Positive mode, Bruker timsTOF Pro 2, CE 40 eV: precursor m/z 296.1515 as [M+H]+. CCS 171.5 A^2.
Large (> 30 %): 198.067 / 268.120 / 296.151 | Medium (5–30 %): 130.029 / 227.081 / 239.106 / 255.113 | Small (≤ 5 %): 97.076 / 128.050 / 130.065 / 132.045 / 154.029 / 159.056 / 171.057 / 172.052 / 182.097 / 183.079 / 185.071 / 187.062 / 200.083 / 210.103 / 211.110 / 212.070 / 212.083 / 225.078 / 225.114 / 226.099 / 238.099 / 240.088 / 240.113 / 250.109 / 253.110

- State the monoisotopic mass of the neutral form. 295.1433
- Can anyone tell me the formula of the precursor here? C16H18N5O+
- What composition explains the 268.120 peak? C14H14N5O+
- Formula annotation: C16H17N5O
- Structural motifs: benzene ring
- What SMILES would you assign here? CCn1nc(-c2nnc3n2CCCC3)c2ccccc2c1=O
